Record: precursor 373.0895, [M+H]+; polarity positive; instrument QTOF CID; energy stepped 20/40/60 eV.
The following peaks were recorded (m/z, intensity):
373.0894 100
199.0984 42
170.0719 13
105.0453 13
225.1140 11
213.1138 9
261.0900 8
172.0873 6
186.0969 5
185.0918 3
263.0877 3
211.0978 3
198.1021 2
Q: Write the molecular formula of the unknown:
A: C18H17ClN4OS
Q: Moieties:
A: aniline nitrogen; pyridine; morpholine; thiophene; pyrimidine; aryl chloride
Q: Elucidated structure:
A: Cc1cc(N2CCOC(c3ccc(Cl)s3)C2)nc(-c2cccnc2)n1
Q: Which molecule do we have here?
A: 2-(5-chlorothiophen-2-yl)-4-[6-methyl-2-(pyridin-3-yl)pyrimidin-4-yl]morpholine
